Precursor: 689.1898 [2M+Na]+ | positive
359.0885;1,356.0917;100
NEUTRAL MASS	333.1010
FORMULA	C15H18F3NO2S
RDBE	6
INSTRUMENT	Bruker timsTOF Pro 2
COLLISION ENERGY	20 eV
CCS	256.4
